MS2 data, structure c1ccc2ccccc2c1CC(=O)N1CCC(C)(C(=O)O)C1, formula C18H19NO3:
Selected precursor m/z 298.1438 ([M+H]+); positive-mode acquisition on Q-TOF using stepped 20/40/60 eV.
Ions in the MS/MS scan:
- 84.0814|261
- 112.0763|112
- 115.0548|221
- 130.0868|343
- 141.0704|999
- 298.1441|493
